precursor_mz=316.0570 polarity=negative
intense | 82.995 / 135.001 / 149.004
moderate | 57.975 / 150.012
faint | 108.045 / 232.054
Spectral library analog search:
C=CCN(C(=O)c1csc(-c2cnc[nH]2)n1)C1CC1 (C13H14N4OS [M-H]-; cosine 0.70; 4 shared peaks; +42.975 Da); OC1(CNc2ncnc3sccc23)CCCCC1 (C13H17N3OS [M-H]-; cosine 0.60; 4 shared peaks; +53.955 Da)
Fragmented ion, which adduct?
[M-H]-
Calc. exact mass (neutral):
317.0657
Proposed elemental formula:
C15H15N3OS2
Precursor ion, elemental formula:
C15H14N3OS2-
Major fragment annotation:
149.004 C6H3N3S-, 135.001 C6H3N2S-, 82.995 C4H3S-
Predicted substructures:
alcohol, pyridine, thiophene, thiazole
Any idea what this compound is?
1-cyclopropyl-2-({[1,3]thiazolo[4,5-c]pyridin-2-yl}amino)-1-(thiophen-2-yl)ethan-1-ol
Proposed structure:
OC(CNc1nc2cnccc2s1)(c1cccs1)C1CC1
Instrument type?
Orbitrap ID-X
Energy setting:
NCE 60%
